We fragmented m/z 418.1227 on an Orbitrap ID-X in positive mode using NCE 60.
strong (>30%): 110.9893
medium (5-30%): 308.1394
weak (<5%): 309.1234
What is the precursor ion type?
[M+H]+
What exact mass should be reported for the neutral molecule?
417.1147
Candidate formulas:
C23H16F5NO (+0.5 ppm), C11H22F2N7O4PS (-1.3 ppm), C23H19N3O3S (+1.7 ppm), C21H24NO4PS (-2.3 ppm), C11H19F4N9S2 (+3.2 ppm); 102 CHNOPSFCl formulas within 5 ppm
What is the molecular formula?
C23H19N3O3S
Does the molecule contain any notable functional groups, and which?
amide; methoxy; benzene ring; thiophene
Enter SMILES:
c1(C(=O)Nc2c(-c3ccc(OC)cc3)c(=O)c(C)nn2-c2ccccc2)cccs1
